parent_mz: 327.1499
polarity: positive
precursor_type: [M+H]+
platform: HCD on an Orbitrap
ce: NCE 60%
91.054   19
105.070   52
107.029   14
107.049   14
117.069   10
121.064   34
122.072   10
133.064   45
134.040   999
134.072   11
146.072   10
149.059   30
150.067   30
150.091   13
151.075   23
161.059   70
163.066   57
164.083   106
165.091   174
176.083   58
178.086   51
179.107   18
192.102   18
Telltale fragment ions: 121.064 = methoxybenzyl. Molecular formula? C19H19FN2O2. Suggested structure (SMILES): COc1cc2c(cc1OC)CN(Cc1ccc(C#N)cc1F)CC2.
